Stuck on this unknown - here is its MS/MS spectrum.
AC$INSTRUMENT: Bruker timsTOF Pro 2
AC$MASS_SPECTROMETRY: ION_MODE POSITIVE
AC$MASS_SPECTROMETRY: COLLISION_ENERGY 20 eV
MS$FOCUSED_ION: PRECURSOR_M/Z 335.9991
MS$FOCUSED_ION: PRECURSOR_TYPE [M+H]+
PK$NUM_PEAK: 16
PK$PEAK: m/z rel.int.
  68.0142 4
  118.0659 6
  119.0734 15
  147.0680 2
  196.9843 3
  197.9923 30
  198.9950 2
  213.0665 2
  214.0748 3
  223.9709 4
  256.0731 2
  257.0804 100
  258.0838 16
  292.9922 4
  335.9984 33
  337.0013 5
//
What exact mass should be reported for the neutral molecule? 334.9906
Identify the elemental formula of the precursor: C13H11BrN3O3+
Exercise: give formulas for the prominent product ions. 292.9922 C12H10BrN2O2+, 257.0804 C13H11N3O3+, 197.9923 C8H9BrN+, 119.0734 C8H9N+, 118.0659 C8H8N+
m/z 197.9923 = C8H9BrN+
Which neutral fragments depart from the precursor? CHNO (isocyanic acid) to 292.9922, Br (a bromine radical) to 257.0804
Composition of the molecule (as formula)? C13H10BrN3O3
double_bond_equivalents: 10
Anyone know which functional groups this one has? amide; benzene ring; aryl bromide
Give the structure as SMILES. NC(=O)c1cc(C(=O)N2CCc3cccc(Br)c32)on1
